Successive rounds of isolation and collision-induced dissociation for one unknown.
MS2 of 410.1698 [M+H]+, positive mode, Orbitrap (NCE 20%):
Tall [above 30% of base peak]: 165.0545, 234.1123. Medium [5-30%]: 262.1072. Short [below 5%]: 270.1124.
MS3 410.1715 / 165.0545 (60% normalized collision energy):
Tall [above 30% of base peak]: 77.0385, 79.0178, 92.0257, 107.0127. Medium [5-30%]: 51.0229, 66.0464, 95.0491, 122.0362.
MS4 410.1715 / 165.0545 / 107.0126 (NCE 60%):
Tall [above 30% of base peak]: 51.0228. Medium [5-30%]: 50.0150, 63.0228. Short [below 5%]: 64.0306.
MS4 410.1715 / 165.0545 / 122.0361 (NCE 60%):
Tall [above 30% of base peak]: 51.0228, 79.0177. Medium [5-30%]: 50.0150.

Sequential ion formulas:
C22H24N3O5+, minus C13H15N3O2 gives C9H9O3+, minus C3H6O gives C6H3O2+
C22H24N3O5+, minus C13H15N3O2 gives C9H9O3+, minus C2H3O gives C7H6O2+
Neutral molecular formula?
C22H23N3O5
Which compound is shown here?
5-[1-(2,6-DIMETHOXYBENZOYL)PYRROLIDIN-2-YL]-3-(4-METHOXYPHENYL)-1,2,4-OXADIAZOLE
Output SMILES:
c1(-c2noc(C3CCCN3C(=O)c3c(OC)cccc3OC)n2)ccc(OC)cc1
